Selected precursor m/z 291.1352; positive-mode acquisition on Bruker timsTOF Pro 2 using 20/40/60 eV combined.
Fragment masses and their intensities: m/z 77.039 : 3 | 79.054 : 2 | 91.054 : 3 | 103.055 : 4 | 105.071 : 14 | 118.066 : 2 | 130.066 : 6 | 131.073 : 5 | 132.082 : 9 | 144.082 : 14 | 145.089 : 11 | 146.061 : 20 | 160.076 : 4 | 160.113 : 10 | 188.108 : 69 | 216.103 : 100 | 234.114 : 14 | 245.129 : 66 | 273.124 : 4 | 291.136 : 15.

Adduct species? [M+H]+. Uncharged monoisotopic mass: 290.1267. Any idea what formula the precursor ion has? C15H19N2O4+. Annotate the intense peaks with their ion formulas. 245.129 C14H17N2O2+; 216.103 C13H14NO2+; 188.108 C12H14NO+; 146.061 C9H8NO+; 144.082 C10H10N+. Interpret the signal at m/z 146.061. C9H8NO+. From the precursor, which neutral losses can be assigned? CH2O2 (formic acid (or H2O + CO)) to 245.129; C2H5NO2 (glycine) to 216.103. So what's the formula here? C15H18N2O4. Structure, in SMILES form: Cc1cc(C)cc(N2CCC(C(=O)NCC(=O)O)C2=O)c1.
